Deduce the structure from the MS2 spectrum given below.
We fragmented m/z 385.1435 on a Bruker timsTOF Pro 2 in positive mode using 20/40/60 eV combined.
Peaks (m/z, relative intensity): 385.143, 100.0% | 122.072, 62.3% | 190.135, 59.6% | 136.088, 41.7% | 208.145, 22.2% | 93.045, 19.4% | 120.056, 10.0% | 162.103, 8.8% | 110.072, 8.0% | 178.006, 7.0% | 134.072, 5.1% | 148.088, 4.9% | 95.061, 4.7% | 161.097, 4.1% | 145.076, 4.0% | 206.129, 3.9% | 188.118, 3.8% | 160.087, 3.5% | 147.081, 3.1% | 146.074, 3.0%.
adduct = [M+H]+
precursor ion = C20H22ClN4O2+
formula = C20H21ClN4O2
rdbe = 12
smiles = O=C(Nc1cccnc1N1CCC(CO)CC1)c1cc2ccc(Cl)cc2[nH]1
